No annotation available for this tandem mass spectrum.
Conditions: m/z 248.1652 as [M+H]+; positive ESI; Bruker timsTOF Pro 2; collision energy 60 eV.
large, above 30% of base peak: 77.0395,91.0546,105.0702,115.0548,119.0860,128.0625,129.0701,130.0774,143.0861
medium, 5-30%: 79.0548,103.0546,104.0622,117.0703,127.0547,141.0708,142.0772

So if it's [M+H]+, the molecule itself is 248.1652 - 1.0073 = 247.1579 Da.
We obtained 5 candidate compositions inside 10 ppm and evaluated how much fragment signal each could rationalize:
C8H21N7S 0.0 ppm, 2%
C12H22FNO3 -1.8 ppm, 5%
C15H21NO2 +2.8 ppm, 88%
C10H22ClN5 +6.3 ppm, 0%
C8H18FN7O +9.1 ppm, 75%
We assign C15H21NO2, which fits the MS/MS peaks best (+2.8 ppm; RDBE = 6).
Fragment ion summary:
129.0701 C10H9+, loss of C5H13NO2
128.0625 C10H8+, loss of C5H14NO2
119.0860 C9H11+, loss of C6H11NO2
115.0548 C9H7+, loss of C6H15NO2
91.0546 C7H7+, loss of C8H15NO2; benzyl/tropylium
Putative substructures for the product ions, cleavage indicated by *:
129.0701 *CC(*)c1cccc(C)c1C
119.0860 *C(*)c1cccc(C)c1C
115.0548 *C(*)c1cccc(C)c1C
All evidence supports C15H21NO2 with the connectivity Cc1cccc(C2CCCCN2CC(=O)O)c1C.
